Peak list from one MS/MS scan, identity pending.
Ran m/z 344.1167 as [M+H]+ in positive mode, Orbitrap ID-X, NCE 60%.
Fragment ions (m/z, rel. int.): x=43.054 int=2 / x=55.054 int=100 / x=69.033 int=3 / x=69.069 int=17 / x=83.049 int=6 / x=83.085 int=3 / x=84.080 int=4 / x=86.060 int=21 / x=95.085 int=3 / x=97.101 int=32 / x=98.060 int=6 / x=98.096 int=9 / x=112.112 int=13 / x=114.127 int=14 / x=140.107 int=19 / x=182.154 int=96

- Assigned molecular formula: C17H23Cl2NO2
- Tentative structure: CC1CC(C)CN(C(=O)CCCOc2ccc(Cl)cc2Cl)C1
